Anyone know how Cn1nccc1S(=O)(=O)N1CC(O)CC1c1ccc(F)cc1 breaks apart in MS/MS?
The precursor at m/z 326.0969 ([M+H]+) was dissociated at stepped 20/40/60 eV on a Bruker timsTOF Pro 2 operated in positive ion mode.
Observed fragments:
- Large: 204.0441 / 326.0972
- Medium: 81.0447 / 82.0525 / 83.0606 / 145.0070 / 147.0226 / 162.0720 / 308.0867
- Small: 97.0398 / 115.0543 / 135.0610 / 147.0607
CCS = 166.1
